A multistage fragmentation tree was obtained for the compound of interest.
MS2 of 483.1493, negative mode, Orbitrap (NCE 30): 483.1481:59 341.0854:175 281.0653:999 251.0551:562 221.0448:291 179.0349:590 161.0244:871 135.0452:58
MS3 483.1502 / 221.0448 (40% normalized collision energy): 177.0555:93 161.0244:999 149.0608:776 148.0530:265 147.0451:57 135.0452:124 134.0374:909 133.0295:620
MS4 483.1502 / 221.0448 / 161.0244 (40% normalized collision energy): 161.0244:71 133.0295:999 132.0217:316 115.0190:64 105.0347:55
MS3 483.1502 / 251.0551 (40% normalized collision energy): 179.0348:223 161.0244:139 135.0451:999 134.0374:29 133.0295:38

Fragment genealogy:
C22H27O12-, minus C11H18O7 gives C11H9O5-, minus C2H4O2 gives C9H5O3-
C22H27O12-, minus C10H16O6 gives C12H11O6-
Ion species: [M-H]-. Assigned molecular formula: C22H28O12. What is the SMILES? CC(COC1OC(COC(=O)C=Cc2ccc(O)c(O)c2)C(O)C(O)C1O)C1(O)COC(=O)C1.
